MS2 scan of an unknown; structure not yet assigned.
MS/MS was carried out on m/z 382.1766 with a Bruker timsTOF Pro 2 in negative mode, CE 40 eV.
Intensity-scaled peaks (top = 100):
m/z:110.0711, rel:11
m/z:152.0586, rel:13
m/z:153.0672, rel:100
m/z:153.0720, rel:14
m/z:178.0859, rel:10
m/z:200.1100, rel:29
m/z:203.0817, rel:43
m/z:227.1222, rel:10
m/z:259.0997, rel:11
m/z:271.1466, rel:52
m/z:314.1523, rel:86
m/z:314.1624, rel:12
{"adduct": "[M-H]-", "formula": "C21H25N3O4", "smiles": "CCNC(=O)c1cccc(CNC(=O)C2CCCCN2C(=O)c2ccco2)c1"}
